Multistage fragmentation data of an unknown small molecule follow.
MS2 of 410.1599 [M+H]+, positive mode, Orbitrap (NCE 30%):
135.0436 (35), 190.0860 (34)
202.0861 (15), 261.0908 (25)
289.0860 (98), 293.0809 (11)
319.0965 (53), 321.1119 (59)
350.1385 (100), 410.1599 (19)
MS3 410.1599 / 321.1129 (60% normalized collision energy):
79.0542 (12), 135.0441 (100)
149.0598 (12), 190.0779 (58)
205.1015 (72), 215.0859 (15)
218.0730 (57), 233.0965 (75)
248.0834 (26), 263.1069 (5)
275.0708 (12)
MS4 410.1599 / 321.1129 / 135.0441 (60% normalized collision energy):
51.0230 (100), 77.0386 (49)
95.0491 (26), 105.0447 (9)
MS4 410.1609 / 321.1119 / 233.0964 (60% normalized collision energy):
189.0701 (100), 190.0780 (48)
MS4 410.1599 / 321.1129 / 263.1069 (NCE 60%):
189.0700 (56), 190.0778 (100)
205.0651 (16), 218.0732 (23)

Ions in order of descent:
C23H24NO6+, minus C3H7NO2 gives C20H17O4+, minus C12H10O2 gives C8H7O2+
C23H24NO6+, minus C3H7NO2 gives C20H17O4+, minus C2H2O2 gives C18H15O2+
- Molecular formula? C23H23NO6
- What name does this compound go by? Acetylcorynoline
- Inferred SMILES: CC(=O)OC1Cc2cc3c(cc2C2N(C)Cc4c(ccc5c4OCO5)C12C)OCO3
- Family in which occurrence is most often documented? Papaveraceae
